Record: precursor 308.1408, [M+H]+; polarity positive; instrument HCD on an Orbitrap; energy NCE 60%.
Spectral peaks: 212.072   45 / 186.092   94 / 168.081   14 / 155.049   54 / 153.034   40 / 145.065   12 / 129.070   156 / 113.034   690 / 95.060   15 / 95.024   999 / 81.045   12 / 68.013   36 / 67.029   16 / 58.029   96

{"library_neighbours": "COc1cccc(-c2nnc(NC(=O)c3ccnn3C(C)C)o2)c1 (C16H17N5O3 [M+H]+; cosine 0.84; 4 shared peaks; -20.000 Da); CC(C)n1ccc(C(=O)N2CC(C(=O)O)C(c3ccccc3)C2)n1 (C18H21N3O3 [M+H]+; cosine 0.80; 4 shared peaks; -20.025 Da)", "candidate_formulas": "C17H22ClNO2 (-1.2 ppm), C12H23Cl2N5 (+1.5 ppm), C12H19F2N3O4 (-2.7 ppm), C13H23FNO4P (-4.4 ppm), C18H17N3O2 (+4.7 ppm); 18 CHNOPSFCl formulas within 5 ppm", "formula": "C18H17N3O2", "rdbe": "12", "class": "Benzenoids > Naphthalenes > Naphthalenecarboxylic acids and derivatives", "smiles": "c1c(C(=O)NC)ccc2cc(C3(O)CCn4cncc43)ccc12", "name": "Orteronel"}
